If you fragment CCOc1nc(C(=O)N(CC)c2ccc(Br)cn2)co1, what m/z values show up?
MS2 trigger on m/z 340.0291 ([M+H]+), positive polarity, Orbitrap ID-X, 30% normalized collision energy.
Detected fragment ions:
High: 239.977 265.956 268.008
Mid: 112.003 283.967 293.988 311.998
Low: 139.050 340.029
